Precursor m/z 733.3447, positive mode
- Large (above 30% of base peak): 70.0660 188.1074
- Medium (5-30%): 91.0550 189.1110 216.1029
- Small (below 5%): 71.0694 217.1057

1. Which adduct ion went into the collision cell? [2M+H]+
2. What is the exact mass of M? 366.1692
3. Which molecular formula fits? C20H22N4O3
4. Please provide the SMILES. NC(=O)Nc1cccc(NC(=O)C2CCCN2C(=O)Cc2ccccc2)c1
5. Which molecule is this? N-[3-(carbamoylamino)phenyl]-1-(2-phenylacetyl)pyrrolidine-2-carboxamide
6. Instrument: Bruker timsTOF Pro 2
7. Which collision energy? 60 eV
8. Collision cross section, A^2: 260.2
